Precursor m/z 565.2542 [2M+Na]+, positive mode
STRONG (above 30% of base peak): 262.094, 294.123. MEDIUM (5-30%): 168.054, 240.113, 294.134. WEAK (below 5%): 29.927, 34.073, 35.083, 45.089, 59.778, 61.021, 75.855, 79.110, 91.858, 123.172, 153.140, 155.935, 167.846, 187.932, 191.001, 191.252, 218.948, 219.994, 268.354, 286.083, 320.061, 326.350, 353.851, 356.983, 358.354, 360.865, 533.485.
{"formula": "C15H17N3O2", "name": "2-(1-methoxycyclobutyl)-N-(1,6-naphthyridin-5-yl)acetamide", "smiles": "COC1(CC(=O)Nc2nccc3ncccc23)CCC1", "instrument": "Bruker timsTOF Pro 2", "collision_energy": "60 eV", "ccs": "241.8"}
